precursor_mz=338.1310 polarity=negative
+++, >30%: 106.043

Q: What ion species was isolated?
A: [M-H]-
Q: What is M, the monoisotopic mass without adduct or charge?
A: 339.1383
Q: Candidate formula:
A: C19H18FN3O2
Q: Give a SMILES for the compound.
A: COc1cccc(CC(=O)Nc2c(-c3ccc(F)cc3)ncn2C)c1
Q: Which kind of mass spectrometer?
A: Bruker timsTOF Pro 2
Q: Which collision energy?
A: 60 eV
Q: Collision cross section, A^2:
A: 181.1
